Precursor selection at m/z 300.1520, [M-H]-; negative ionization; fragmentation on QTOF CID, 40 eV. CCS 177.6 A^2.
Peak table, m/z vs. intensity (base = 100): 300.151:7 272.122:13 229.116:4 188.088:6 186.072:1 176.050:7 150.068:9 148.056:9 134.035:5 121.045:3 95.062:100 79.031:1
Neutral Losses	C2H4 (ethylene) to 272.122
Formula	C17H20FN3O
Name	N-{[1-(4-fluorophenyl)cyclobutyl]methyl}-4,5-dimethyl-1H-pyrazole-3-carboxamide
Smiles	Cc1[nH]nc(C(=O)NCC2(c3ccc(F)cc3)CCC2)c1C
